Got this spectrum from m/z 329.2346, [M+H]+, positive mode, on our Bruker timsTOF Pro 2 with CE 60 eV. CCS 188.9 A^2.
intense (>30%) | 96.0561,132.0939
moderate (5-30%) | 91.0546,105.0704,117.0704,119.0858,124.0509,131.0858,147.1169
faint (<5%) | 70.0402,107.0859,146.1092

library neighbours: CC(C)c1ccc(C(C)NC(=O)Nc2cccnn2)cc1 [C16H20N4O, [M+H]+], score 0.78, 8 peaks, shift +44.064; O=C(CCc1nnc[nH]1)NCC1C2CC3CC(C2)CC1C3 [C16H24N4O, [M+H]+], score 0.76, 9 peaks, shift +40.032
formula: C19H28N4O
groups: amide; benzene ring
smiles: CC(C)(C)c1ccc(C(C)(C)CNC(=O)CCc2nnc[nH]2)cc1
